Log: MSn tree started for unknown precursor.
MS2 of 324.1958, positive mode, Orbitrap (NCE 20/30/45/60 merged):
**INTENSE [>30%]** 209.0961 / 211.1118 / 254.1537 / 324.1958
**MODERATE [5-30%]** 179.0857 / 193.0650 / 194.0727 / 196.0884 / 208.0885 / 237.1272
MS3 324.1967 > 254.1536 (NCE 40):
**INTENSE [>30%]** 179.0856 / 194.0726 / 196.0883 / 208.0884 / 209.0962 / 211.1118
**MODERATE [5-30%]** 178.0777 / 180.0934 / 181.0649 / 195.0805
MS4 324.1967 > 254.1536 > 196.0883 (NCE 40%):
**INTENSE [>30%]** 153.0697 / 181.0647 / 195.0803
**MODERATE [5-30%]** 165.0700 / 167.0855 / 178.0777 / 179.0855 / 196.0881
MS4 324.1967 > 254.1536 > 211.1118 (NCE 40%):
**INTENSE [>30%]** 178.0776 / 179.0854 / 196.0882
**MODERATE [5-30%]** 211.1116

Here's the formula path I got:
C21H26NO2+ -(C4H6O)-> C17H20NO+ -(C3H8N)-> C14H12O+
C21H26NO2+ -(C4H6O)-> C17H20NO+ -(C2H5N)-> C15H15O+
ADDUCT: [M+H]+
FORMULA: C21H25NO2
SMILES: CCCC(=O)N1CCc2c(-c3ccc(OC)cc3)cccc2C1C
NAME: 1-[5-(4-METHOXYPHENYL)-1-METHYL-1,2,3,4-TETRAHYDROISOQUINOLIN-2-YL]BUTAN-1-ONE
